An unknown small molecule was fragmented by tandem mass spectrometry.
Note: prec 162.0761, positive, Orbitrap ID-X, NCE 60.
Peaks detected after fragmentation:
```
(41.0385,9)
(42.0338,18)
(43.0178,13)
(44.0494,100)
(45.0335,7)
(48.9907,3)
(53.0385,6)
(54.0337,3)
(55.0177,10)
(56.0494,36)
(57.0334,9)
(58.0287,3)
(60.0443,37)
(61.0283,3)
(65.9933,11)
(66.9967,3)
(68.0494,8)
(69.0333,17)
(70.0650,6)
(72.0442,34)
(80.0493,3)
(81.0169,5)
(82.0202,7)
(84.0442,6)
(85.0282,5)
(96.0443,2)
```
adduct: [M+H-H2O]+
formula: C6H13NO5
smiles: NC(C=O)C(O)C(O)C(O)CO
